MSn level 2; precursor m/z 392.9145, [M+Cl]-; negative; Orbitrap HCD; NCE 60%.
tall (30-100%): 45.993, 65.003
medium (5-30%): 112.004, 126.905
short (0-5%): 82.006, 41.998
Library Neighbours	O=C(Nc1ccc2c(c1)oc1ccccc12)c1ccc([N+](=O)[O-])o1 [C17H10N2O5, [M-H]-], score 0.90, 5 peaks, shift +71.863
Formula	C11H7IN2O4
Precursor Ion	C11H7ClIN2O4-
Fragments	112.004 C4H2NO3-, 65.003 C4HO-, 45.993 NO2-
Diagnostic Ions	126.905 = iodide
Rdbe	9
Smiles	O=C(Nc1ccc(I)cc1)c1ccc([N+](=O)[O-])o1
